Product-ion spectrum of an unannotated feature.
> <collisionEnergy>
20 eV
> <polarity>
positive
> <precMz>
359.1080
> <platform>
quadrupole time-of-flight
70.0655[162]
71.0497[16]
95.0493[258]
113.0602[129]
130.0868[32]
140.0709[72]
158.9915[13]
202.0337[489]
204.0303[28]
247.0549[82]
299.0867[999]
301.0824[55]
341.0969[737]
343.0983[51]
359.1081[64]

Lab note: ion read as [M+H]+, so M = 359.1080 - 1.0073 = 358.1007 Da.
Neutral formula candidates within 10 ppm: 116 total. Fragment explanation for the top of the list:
C14H17F2N4O3P +0.3 ppm, 97%
C15H19FN2O5S +2.4 ppm, 97%
C11H24ClN4O3PS +3.3 ppm, 97%
NOTE: C15H19FN2O5S and C14H17F2N4O3P tie on coverage -> reporting C15H19FN2O5S (+2.4 ppm, RDBE 7)
Assign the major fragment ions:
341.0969 C15H18FN2O4S+, loss of water (H2O)
299.0867 C13H16FN2O3S+, loss of acetic acid (C2H4O2)
202.0337 C8H9FNO2S+, loss of C7H11NO3
95.0493 C6H7O+, loss of C9H13FN2O4S
70.0655 C4H8N+, loss of C11H12FNO5S
Explained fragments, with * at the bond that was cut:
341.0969 *C(=O)CC1(NC(=O)C(C)NS(=O)(=O)c2ccc(F)cc2)CCC1
299.0867 *C1(NC(=O)C(C)NS(=O)(=O)c2ccc(F)cc2)CCC1
202.0337 *C(C)NS(=O)(=O)c1ccc(F)cc1
95.0493 *C(=O)CC1(*)CCC1
What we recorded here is 2-{1-[2-(4-fluorobenzenesulfonamido)propanamido]cyclobutyl}acetic acid, with formula C15H19FN2O5S and SMILES CC(NS(=O)(=O)c1ccc(F)cc1)C(=O)NC1(CC(=O)O)CCC1.
Stereochemistry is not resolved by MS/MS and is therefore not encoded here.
